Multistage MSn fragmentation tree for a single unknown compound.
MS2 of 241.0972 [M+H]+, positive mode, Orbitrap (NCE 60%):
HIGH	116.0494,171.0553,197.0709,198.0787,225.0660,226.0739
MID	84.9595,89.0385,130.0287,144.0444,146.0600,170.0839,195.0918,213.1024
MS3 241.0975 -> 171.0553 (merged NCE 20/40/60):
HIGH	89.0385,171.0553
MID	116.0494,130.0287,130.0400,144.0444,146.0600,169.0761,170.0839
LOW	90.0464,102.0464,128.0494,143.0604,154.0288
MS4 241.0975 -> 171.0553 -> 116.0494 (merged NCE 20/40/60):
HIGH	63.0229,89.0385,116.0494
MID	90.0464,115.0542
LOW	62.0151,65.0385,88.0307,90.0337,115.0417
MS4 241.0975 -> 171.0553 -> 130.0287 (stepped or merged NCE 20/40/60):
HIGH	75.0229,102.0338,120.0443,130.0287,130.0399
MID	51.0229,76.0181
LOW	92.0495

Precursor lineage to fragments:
C14H13N2O2+ -(C4H6O)-> C10H7N2O+ -(C2HNO)-> C8H6N+
C14H13N2O2+ -(C4H6O)-> C10H7N2O+ -(C2H3N)-> C8H4NO+
Empirical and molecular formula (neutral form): C14H12N2O2. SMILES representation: CC(C)c1nc2c([nH]1)C(=O)C(=O)c1ccccc1-2.
